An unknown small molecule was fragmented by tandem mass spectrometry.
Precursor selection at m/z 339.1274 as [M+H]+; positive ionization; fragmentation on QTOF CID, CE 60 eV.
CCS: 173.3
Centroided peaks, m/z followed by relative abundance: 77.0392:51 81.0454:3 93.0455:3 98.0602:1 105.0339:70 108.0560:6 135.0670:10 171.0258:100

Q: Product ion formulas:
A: 171.0258 C8H5F2O2+; 135.0670 C6H7N4+; 108.0560 C5H6N3+; 105.0339 C7H5O+
Q: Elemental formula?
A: C15H16F2N4O3
Q: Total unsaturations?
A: 9
Q: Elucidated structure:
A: COC1CC(c2ncn[nH]2)N(Cc2ccc3c(c2)OC(F)(F)O3)C1
